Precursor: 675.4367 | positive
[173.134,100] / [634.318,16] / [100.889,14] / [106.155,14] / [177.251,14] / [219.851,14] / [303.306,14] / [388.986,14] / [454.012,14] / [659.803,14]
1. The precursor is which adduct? [2M+H]+
2. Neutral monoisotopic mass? 337.2154
3. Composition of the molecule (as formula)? C21H27N3O
4. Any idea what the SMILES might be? n1(C)cc(C2CC2C(=O)NC2CCCc3ccc(C(C)C)cc32)cn1
5. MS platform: Bruker timsTOF Pro 2
6. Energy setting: 60 eV
7. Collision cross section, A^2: 265.1
